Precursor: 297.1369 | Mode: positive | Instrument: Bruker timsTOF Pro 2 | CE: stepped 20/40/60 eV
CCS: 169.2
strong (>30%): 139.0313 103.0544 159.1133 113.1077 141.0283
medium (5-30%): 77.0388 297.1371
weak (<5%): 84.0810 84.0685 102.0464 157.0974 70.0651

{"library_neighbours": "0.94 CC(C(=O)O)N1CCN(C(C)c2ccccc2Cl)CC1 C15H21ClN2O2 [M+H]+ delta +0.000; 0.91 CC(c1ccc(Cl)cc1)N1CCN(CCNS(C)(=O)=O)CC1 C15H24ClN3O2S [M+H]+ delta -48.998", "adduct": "[M+H]+", "candidate_formulas": "C10H18F2N4O4 (0.0 ppm), C15H21ClN2O2 (+1.6 ppm), C12H22ClFN2O3 (-2.3 ppm), C10H22Cl2N6 (+4.5 ppm), C8H18ClFN8O (+6.8 ppm); 31 CHNOPSFCl formulas within 10 ppm", "formula": "C15H21ClN2O2", "fragments": "159.1133 C7H15N2O2+; 139.0313 C8H8Cl+; 113.1077 C6H13N2+; 103.0544 C8H7+; 84.0810 C5H10N+; 84.0685 C4H8N2+; 77.0388 C6H5+", "rdbe": "6", "groups": "carboxylic acid, tertiary amine, benzene ring, piperazine, aryl chloride", "smiles": "CC(C(=O)O)N1CCN(C(C)c2ccc(Cl)cc2)CC1"}
